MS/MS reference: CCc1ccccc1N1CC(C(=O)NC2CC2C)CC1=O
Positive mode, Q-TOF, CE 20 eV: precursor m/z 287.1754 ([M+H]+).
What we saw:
[134.0969 100] = C9H12N+ | [287.1766 36] = C17H23N2O2+ | [154.0869 12] = C8H12NO2+ | [188.1077 9] = C12H14NO+ | [119.0735 4] = C8H9N+ | [216.1027 3] = C13H14NO2+ | [72.0816 2] = C4H10N+
Ion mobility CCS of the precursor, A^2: 170.8
